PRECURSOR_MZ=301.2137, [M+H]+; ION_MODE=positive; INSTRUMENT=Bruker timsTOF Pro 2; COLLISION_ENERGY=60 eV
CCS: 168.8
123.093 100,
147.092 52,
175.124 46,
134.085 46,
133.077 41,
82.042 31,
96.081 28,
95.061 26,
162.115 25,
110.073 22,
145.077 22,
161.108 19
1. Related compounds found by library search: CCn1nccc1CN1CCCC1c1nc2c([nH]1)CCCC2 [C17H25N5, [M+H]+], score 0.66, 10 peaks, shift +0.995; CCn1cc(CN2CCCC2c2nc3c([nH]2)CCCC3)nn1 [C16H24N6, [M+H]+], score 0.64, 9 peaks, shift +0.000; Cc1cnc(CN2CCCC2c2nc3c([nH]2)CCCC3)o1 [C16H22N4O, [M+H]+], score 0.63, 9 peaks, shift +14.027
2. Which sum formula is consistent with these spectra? C16H24N6
3. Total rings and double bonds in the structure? 8
4. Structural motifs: tertiary amine, pyrrolidine, imidazole
5. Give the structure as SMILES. CCn1nncc1CN1CCCC1c1nc2c([nH]1)CCCC2
